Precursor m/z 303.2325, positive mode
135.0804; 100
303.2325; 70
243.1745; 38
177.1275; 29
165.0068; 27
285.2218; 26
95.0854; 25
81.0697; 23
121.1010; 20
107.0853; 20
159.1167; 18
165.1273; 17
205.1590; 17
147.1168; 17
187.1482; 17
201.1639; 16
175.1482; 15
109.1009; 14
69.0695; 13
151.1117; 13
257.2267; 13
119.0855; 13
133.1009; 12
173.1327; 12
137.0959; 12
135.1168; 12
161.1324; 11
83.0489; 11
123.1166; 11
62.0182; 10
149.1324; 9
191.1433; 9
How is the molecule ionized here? [M+H-H2O]+
Neutral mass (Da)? 320.2351
Which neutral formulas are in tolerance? C17H33FO4 (-1.6 ppm), C20H32O3 (+2.0 ppm), C18H34F2S (+2.7 ppm), C15H33ClN4O (+4.7 ppm); 5 CHNOPSFCl formulas within 5 ppm
Write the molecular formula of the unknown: C20H32O3
Losses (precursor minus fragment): H2O (water) to 285.2218
Double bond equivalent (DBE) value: 5
What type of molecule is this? Prenol lipids / Diterpenoids
Substructures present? carboxylic acid; ketone
Write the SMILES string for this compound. O=C(O)CC(C)CCC1(C)C(C)CCC2(C)C(C)=CC(=O)CC21
Title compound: DITERPENE DERIV 329
Usual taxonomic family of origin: Asteraceae
Instrument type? Orbitrap ID-X
Energy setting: NCE 30
